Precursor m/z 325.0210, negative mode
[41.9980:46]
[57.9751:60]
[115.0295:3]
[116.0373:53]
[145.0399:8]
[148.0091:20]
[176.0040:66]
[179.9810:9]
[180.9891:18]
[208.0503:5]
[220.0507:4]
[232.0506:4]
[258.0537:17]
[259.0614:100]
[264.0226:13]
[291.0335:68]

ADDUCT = [M-H]-
CANDIDATE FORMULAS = C15H7FN4O2S (+2.8 ppm), C15H10N4OS2 (-4.1 ppm), C14H9ClF6 (-4.4 ppm), C11H7FN4O7 (-4.9 ppm); 56 CHNOPSFCl formulas within 5 ppm
FORMULA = C15H10N4OS2
PRECURSOR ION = C15H9N4OS2-
FRAGMENTS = 180.9891 C7H5N2S2-; 176.0040 C8H4N2OS-; 148.0091 C7H4N2S-; 116.0373 C7H4N2-; 41.9980 CNO-
SMILES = n1snc2cccc(CSc3nc(=O)c4ccccc4[nH]3)c12
INSTRUMENT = Orbitrap ID-X
COLLISION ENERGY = NCE 60%
